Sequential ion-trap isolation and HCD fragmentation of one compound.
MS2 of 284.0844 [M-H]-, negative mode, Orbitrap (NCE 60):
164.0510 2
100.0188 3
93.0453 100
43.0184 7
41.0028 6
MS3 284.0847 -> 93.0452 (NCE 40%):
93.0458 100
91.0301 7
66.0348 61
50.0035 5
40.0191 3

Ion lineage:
C15H11FN3O2- -(C10H6FNO2)-> C5H5N2-
Predicted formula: C15H12FN3O2. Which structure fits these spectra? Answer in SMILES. c1(F)ccc(C2=NOC(C(=O)Nc3cccnc3)C2)cc1.
